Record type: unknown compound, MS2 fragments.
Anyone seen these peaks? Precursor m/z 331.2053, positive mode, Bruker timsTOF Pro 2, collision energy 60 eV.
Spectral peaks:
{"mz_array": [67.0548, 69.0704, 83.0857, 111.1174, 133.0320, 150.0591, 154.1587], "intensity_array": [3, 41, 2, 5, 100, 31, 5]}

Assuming [M+H]+, what neutral mass results? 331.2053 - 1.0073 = 330.1980 Da.
Formula: C16H30N2O3S, +0.9 ppm, RDBE 3 (one of 21 candidates at 10 ppm).
The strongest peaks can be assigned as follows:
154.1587 C10H20N+, loss of C6H11NO3S
150.0591 C5H12NO2S+, loss of C11H19NO
133.0320 C5H9O2S+, loss of C11H22N2O
111.1174 C8H15+, loss of C8H16N2O3S
69.0704 C5H9+, loss of C11H22N2O3S
Rough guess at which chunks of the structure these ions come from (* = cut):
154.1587 *C(C)NC1CC(C)(C)CC1C
150.0591 *NCC1CCS(=O)(=O)C1
133.0320 *CC1CCS(=O)(=O)C1
111.1174 *C1CC(C)(C)CC1C
The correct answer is N-[(1,1-dioxo-1lambda6-thiolan-3-yl)methyl]-2-[(2,4,4-trimethylcyclopentyl)amino]propanamide, C16H30N2O3S, SMILES CC(NC1CC(C)(C)CC1C)C(=O)NCC1CCS(=O)(=O)C1.
